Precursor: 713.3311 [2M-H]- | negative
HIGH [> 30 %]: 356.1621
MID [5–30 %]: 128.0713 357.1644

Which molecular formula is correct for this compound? C19H23N3O4
Contained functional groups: carboxylic acid, amide, benzene ring, indole, piperidine
Candidate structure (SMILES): CN(CC(=O)N1CCC(C(=O)O)CC1)C(=O)c1cc2ccccc2n1C
MS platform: Bruker timsTOF Pro 2
Which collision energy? 20/40/60 eV combined
CCS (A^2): 259.6
